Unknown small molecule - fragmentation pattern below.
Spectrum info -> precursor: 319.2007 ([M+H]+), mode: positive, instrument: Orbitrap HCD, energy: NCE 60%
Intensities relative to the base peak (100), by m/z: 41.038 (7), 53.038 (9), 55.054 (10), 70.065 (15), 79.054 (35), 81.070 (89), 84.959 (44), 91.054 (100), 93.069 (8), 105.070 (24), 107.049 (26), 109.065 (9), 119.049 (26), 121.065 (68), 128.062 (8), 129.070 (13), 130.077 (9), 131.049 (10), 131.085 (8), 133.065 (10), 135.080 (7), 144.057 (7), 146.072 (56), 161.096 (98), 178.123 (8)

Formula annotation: C18H26N2O3. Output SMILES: OC1CCC(NC(=O)N2CCC(c3ccccc3OC)C2)CC1.
